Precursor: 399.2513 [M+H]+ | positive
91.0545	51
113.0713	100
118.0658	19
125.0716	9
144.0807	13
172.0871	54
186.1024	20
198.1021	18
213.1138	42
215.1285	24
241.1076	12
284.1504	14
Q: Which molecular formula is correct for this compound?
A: C21H30N6O2
Q: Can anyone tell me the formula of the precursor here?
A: C21H31N6O2+
Q: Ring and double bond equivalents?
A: 10
Q: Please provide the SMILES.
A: CC1(C)COCCN1CCNC(=O)N1CCn2c(Cc3ccccc3)nnc2C1
Q: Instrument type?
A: Bruker timsTOF Pro 2
Q: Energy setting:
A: 60 eV
Q: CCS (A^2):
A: 192.2
